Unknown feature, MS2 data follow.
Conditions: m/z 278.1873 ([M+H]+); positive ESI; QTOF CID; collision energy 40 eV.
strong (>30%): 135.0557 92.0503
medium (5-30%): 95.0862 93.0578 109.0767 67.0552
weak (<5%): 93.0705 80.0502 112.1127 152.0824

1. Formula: C15H23N3O2
2. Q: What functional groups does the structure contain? methoxy, urea, pyridine
3. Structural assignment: c1ccc(CNC(=O)NCC2(CCOC)CCC2)cn1
